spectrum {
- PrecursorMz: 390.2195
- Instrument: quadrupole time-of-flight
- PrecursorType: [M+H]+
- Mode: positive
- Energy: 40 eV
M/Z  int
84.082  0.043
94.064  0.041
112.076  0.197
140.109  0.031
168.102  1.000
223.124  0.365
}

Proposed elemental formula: C21H28FN3O3. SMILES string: CCC(=O)N1CCCCC1C(=O)N1CCC(C(=O)Nc2ccc(F)cc2)CC1.
